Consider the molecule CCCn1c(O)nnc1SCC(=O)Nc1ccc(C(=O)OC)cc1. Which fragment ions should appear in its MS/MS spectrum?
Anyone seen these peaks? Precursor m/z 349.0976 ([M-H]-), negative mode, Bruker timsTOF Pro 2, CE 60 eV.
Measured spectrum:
big peaks, > 30 % | 71.979,72.987,91.043 [C6H5N-],115.033,135.032,150.056 [C8H8NO2-],157.031,158.039 [C5H8N3OS-]
mid-size peaks, 5–30 % | 83.061,108.004
small peaks, ≤ 5 % | 92.025 [C4H2N3-],167.019,175.052
CCS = 187.5
